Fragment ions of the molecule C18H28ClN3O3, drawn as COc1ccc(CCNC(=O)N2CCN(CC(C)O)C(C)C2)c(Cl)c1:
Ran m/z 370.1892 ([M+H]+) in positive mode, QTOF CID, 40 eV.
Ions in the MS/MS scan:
(84.081 10) (C5H10N+)
(86.097 3) (C5H12N+)
(102.092 11) (C5H12NO+)
(126.116 4) (C7H14N2+)
(141.139 14) (C8H17N2+)
(159.150 100) (C8H19N2O+)
(167.119 2) (C9H15N2O+)
(169.043 7) (C9H10ClO+)
